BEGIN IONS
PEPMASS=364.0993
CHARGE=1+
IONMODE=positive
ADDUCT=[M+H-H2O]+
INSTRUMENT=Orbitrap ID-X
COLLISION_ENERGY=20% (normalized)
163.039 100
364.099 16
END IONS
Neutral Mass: 381.1035
Precursor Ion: C21H18NO3S+
Fragments: 163.039 C9H7O3+
Formula: C21H19NO4S
Rdbe: 13
Groups: amide, alcohol, benzene ring, thiophene
Smiles: O=C(NCC(O)c1ccc(-c2cccs2)cc1)c1cccc2c1OCCO2
